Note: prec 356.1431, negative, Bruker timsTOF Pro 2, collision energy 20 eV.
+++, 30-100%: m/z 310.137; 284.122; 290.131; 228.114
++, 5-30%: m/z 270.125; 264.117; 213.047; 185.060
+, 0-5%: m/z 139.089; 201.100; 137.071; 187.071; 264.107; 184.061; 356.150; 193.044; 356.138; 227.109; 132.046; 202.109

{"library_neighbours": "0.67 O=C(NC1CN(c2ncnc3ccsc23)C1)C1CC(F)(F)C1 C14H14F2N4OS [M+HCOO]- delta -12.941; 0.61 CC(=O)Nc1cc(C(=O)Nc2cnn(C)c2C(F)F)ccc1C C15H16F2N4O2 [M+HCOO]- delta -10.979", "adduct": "[M+HCOO]-", "formula": "C15H19F2N3O2", "fragments": "310.137 C15H18F2N3O2-; 290.131 C15H17FN3O2-; 284.122 C13H16F2N3O2-; 270.125 C15H16N3O2-; 228.114 C13H14N3O-", "smiles": "C#CC(NC(=O)NCc1cccnc1OCC(F)F)C(C)C"}
